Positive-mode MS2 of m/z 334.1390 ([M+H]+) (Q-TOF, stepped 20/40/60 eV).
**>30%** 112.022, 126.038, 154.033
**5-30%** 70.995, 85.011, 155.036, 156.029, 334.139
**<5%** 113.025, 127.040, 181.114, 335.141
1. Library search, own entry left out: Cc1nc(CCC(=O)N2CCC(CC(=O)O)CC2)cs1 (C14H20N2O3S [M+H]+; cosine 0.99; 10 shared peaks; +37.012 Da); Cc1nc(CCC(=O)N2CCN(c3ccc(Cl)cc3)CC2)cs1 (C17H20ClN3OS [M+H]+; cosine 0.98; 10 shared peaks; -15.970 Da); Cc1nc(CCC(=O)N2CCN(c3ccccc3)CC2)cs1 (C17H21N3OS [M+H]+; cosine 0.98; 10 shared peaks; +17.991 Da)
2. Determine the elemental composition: C17H20FN3OS
3. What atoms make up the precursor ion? C17H21FN3OS+
4. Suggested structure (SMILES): Cc1nc(CCC(=O)N2CCN(c3ccc(F)cc3)CC2)cs1
